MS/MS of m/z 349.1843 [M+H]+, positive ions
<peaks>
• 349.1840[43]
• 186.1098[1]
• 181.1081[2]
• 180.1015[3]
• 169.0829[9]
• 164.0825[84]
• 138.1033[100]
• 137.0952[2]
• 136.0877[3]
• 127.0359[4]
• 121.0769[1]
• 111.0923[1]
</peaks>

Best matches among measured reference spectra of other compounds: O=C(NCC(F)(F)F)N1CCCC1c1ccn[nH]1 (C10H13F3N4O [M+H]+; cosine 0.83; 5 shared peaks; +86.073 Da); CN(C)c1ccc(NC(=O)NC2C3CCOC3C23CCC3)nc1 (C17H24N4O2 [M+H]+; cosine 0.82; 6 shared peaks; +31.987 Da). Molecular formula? C18H22F2N4O. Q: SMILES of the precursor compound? Cc1cc(CNC(=O)NC(c2ccc(F)cc2F)C(C)C)nc(C)n1. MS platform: Bruker timsTOF Pro 2. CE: 20 eV. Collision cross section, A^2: 184.8.
